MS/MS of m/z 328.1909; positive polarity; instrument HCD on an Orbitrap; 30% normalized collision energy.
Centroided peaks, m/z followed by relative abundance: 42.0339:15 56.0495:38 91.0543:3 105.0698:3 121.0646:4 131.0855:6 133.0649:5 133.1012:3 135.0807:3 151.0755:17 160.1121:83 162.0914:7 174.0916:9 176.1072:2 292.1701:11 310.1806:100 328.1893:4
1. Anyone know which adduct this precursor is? [M+H]+
2. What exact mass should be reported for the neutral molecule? 327.1834
3. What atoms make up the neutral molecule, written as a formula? C20H25NO3
4. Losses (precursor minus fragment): H2O (water) to 310.1806; H4O2 (two waters) to 292.1701
5. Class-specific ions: 91.0543 = benzyl/tropylium
6. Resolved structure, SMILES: CC(C(O)c1ccc(O)cc1)N1CCC(O)(c2ccccc2)CC1
7. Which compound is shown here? Traxoprodil
